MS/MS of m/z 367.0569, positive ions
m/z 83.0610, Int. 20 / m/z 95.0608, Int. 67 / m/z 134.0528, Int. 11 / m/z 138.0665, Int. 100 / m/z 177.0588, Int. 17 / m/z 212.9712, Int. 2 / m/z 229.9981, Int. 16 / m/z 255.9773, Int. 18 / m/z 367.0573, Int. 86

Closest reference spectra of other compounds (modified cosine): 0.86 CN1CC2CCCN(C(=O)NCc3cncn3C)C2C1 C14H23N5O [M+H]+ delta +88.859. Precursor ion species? [M+H]+. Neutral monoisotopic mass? 366.0492. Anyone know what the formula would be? C15H16BrFN4O. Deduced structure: Cn1nccc1CNC(=O)N1CCc2c(Br)ccc(F)c2C1. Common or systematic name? 5-bromo-8-fluoro-N-[(1-methyl-1H-pyrazol-5-yl)methyl]-1,2,3,4-tetrahydroisoquinoline-2-carboxamide. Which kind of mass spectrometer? Bruker timsTOF Pro 2. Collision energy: 20/40/60 eV combined. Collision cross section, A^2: 180.1.
